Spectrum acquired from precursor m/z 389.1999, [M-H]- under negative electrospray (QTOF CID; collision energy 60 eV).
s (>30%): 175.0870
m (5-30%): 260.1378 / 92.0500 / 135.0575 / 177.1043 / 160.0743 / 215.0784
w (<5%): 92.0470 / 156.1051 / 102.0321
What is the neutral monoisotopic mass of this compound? 390.2056. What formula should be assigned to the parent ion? C23H25N4O2-. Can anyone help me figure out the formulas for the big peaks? 175.0870 C10H11N2O-; 135.0575 C7H7N2O-; 92.0500 C6H6N-. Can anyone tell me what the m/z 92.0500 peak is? C6H6N-. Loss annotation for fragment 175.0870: C13H14N2O. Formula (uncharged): C23H26N4O2. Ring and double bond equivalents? 13. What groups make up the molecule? amide, tertiary amine, benzene ring, indole. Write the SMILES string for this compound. CCN(CC(=O)Nc1cccc(C(=O)NC2CC2)c1)Cc1ccc2[nH]ccc2c1.
